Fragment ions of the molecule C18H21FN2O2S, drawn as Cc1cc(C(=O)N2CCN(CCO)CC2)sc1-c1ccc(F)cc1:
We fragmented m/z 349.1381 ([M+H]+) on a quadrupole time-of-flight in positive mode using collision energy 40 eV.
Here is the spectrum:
m/z 221.0253[6%], 219.0283[100%], 191.0332[2%], 147.0616[15%].
